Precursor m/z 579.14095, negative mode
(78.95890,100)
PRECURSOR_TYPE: [M-H]-
Give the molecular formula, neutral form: C23H26FN6O9P
Any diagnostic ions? 78.95890 = metaphosphate
functional_groups: lactam; methoxy; aniline nitrogen; phosphate; benzene ring; pyridine; pyrimidine
In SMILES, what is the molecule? COc1cc(Nc2ncc(F)c(Nc3ccc4c(n3)N(COP(=O)(O)O)C(=O)C(C)(C)O4)n2)cc(OC)c1OC
Which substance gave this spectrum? Fostamatinib
Which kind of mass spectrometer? Orbitrap ID-X
Energy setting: 30% (normalized)
